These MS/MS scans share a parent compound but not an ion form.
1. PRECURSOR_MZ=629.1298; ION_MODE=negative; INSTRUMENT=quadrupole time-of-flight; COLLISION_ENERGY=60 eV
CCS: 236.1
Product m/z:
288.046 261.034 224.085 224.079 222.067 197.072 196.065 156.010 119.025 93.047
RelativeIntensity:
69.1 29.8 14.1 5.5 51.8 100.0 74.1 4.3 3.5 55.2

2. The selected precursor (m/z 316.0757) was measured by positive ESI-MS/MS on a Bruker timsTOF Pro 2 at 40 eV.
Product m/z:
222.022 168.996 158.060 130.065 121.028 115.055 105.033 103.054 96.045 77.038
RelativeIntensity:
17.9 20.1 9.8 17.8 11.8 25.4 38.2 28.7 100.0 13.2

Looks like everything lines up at 315.0685 from 629.1298 as [2M-H]-, 315.0684 from 316.0757 as [M+H]+ neutral.
FORMULA	C15H13N3O3S
FRAGMENTS	from the [2M-H]- precursor, 197.072 C12H9N2O-; 119.025 C6H3N2O-; 93.047 C5H5N2-
SMILES	C#CCNS(=O)(=O)c1cccc(C(=O)Nc2ccncc2)c1
NAME	3-[(prop-2-yn-1-yl)sulfamoyl]-N-(pyridin-4-yl)benzamide
